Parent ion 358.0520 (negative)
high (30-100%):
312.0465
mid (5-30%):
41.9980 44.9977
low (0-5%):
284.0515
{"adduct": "[M+HCOO]-", "candidate_formulas": "C12H9F6NO2 (+0.2 ppm), C20H8FNO2 (-0.4 ppm), C7H7F4N7O3 (-2.7 ppm), C11H14ClF2NO5 (+3.0 ppm); 36 CHNOPSFCl formulas within 5 ppm", "formula": "C12H9F6NO2", "precursor_ion": "C13H10F6NO4-", "fragments": "312.0465 C12H8F6NO2-, 44.9977 CHO2-, 41.9980 CNO-", "smiles": "CC1NC(=O)OC1c1cc(C(F)(F)F)cc(C(F)(F)F)c1", "instrument": "Orbitrap ID-X", "collision_energy": "20% (normalized)"}
